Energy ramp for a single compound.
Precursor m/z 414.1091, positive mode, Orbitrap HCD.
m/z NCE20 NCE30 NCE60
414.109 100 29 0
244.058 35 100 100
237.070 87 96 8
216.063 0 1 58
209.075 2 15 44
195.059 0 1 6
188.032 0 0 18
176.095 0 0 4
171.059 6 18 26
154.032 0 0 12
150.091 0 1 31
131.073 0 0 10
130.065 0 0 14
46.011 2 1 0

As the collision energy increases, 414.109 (C18H19F3N3O3S+) gives way to 244.058 (C11H9F3NO2+) as the dominant ion.
adduct	[M+H]+
fragments	244.058 C11H9F3NO2+; 237.070 C11H13N2O2S+; 216.063 C10H9F3NO+; 209.075 C10H13N2OS+; 188.032 C8H5F3NO+; 171.059 C7H11N2OS+; 154.032 C7H8NOS+; 150.091 C9H12NO+
formula	C18H18F3N3O3S
smiles	CC(C)c1cc(=O)n2c(n1)SCC2CC(=O)Nc1ccc(OC(F)(F)F)cc1
